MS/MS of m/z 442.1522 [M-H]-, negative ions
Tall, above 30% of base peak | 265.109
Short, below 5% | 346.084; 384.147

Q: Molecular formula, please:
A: C24H21N5O4
Q: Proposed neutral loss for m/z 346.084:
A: C5H8N2
Q: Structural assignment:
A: Cc1cc(C)n(-c2nc(-c3ccccc3)cc(=O)n2CC(=O)Nc2ccc3c(c2)OCO3)n1
Q: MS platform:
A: Orbitrap ID-X
Q: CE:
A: 20% (normalized)
